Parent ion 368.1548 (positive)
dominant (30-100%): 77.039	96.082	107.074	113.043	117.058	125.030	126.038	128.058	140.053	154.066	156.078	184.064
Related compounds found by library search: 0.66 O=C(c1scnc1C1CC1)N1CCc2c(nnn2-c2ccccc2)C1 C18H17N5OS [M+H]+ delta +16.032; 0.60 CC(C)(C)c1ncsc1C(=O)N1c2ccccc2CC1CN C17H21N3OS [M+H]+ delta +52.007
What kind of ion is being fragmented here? [M+H]+
Mass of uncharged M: 367.1467
From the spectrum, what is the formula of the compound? C19H21N5OS
What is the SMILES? CC(C)(C)c1ncsc1C(=O)N1CCc2c(nnn2-c2ccccc2)C1
Instrument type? Bruker timsTOF Pro 2
Collision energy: 60 eV
CCS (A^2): 191.3
